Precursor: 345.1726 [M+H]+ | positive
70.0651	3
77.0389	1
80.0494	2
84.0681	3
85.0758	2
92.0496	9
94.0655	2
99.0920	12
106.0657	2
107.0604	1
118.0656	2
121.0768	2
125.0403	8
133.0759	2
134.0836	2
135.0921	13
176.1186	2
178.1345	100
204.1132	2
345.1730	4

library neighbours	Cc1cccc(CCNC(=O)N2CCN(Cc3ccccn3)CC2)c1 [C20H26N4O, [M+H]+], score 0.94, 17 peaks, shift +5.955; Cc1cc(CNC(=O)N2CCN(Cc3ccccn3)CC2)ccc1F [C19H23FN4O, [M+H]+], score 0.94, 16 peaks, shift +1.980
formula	C18H21FN4O2
fragments	135.0921 C8H11N2+; 125.0403 C7H6FO+; 99.0920 C5H11N2+; 92.0496 C6H6N+
smiles	O=C(NCc1ccc(O)c(F)c1)N1CCN(Cc2ccccn2)CC1
name	N-[(3-fluoro-4-hydroxyphenyl)methyl]-4-[(pyridin-2-yl)methyl]piperazine-1-carboxamide
instrument	Bruker timsTOF Pro 2
collision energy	20/40/60 eV combined
ccs	168.1
